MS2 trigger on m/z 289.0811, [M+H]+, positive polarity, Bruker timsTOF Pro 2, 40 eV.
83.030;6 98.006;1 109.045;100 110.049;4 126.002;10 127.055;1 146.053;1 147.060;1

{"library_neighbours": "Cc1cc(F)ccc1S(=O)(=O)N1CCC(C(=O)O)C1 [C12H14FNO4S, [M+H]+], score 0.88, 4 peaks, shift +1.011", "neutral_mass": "288.0733", "formula": "C15H13FN2OS", "fragments": "126.002 C5H4NOS+; 109.045 C7H6F+", "diagnostic_ions": "109.045 = fluorobenzyl", "rdbe": "10", "smiles": "C#CCN(Cc1ccc(F)cc1)C(=O)c1csc(C)n1", "name": "N-[(4-fluorophenyl)methyl]-2-methyl-N-(prop-2-yn-1-yl)-1,3-thiazole-4-carboxamide"}
